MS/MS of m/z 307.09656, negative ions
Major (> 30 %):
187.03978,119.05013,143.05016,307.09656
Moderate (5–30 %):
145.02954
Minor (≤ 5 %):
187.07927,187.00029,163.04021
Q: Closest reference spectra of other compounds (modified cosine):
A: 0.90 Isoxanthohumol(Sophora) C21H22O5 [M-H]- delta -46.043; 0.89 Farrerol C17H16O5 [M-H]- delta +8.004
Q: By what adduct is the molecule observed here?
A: [M-H]-
Q: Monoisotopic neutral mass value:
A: 308.1049
Q: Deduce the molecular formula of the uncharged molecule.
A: C19H16O4
Q: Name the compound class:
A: Phenylpropanoids and polyketides > Diarylheptanoids > Linear diarylheptanoids
Q: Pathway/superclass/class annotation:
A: Shikimates and Phenylpropanoids / Diarylheptanoids / Linear diarylheptanoids
Q: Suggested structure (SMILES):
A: O=C(C=Cc1ccc(O)cc1)CC(=O)C=Cc1ccc(O)cc1
Q: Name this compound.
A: Bisdemethoxycurcumin
Q: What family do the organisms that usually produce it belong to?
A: Zingiberaceae
Q: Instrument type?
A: Orbitrap ID-X
Q: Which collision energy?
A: NCE 15%
